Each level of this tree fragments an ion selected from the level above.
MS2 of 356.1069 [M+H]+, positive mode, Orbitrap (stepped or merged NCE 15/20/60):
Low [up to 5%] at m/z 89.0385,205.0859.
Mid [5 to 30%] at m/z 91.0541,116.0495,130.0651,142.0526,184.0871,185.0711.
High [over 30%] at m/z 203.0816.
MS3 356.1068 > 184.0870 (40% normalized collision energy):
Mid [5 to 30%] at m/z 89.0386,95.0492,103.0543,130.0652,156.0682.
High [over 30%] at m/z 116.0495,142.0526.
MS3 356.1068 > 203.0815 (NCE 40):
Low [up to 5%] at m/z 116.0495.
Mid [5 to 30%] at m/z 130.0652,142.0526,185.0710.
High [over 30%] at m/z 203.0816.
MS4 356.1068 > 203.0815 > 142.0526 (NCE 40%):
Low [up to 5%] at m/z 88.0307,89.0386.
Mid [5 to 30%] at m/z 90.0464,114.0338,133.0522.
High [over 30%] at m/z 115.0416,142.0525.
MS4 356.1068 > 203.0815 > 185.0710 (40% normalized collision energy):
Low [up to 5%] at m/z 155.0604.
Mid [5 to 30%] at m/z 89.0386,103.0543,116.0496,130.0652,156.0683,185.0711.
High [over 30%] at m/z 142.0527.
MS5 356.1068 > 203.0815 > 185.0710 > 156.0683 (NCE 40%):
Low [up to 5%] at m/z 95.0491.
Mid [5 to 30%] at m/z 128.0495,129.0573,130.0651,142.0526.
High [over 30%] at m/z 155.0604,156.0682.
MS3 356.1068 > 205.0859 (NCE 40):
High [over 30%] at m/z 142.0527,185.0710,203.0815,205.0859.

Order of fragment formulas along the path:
C18H18N3O3S+ -(C7H8O3S)-> C11H10N3+
Q: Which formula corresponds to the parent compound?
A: C18H17N3O3S
Q: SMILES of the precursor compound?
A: Cc1ccc(S(=O)(=O)NC(=O)c2cc(C)n(-c3ccccc3)n2)cc1
